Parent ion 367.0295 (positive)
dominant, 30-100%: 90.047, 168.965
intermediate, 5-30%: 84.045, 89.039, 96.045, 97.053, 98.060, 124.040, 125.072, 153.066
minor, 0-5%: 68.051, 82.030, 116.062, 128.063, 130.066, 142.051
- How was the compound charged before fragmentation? [M+H]+
- Formula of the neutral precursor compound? C15H15BrN2O4
- Which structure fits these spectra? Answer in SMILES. c1(CN(CC(=O)O)C(=O)c2oc(C)nc2C)cccc(Br)c1
- Instrument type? Bruker timsTOF Pro 2
- Energy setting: 60 eV
- Collision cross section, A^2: 172.0
